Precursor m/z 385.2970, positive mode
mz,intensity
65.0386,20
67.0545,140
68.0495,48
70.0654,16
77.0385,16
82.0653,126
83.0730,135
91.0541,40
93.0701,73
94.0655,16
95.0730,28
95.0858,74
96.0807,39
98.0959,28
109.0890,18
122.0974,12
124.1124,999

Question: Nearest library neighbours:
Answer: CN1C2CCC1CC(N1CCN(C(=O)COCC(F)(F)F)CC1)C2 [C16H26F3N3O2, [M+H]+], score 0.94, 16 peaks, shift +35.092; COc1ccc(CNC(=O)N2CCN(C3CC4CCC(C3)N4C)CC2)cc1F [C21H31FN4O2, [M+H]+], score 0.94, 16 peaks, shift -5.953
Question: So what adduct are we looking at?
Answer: [M+H]+
Question: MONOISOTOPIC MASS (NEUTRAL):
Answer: 384.2889
Question: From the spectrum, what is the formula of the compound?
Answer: C23H36N4O
Question: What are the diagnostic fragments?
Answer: 91.0541 = benzyl/tropylium
Question: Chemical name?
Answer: 2-(4-{8-methyl-8-azabicyclo[3.2.1]octan-3-yl}piperazin-1-yl)-N-[(2-methylphenyl)methyl]propanamide
Question: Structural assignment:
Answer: Cc1ccccc1CNC(=O)C(C)N1CCN(C2CC3CCC(C2)N3C)CC1
Question: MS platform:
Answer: Bruker timsTOF Pro 2
Question: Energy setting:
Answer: 60 eV
Question: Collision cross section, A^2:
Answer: 195.8
